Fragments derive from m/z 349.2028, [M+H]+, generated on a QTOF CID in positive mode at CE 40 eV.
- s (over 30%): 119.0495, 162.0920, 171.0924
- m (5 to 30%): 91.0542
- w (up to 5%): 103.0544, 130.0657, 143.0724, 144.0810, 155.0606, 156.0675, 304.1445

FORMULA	C21H24N4O
SMILES	C(c1ccccc1C(=O)NCc1cccc(-c2cnn(C)c2)c1)N(C)C
